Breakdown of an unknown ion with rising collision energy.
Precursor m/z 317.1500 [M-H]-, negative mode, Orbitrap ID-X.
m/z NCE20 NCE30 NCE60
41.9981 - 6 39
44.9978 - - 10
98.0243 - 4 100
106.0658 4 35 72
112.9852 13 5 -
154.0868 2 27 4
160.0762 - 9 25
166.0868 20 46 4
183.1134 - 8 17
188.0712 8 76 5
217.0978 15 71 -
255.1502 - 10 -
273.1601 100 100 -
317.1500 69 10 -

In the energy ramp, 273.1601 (C16H21N2O2-) starts as the base peak and 98.0243 (C4H4NO2-) ends as it.
{"fragments": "273.1601 C16H21N2O2-; 217.0978 C12H13N2O2-; 188.0712 C11H10NO2-; 183.1134 C9H15N2O2-; 166.0868 C9H12NO2-; 160.0762 C10H10NO-; 154.0868 C8H12NO2-; 106.0658 C7H8N-", "formula": "C17H22N2O4", "smiles": "Cc1ccc(NC(=O)C2CC(=O)N(CC(C)C)C2)cc1C(=O)O"}
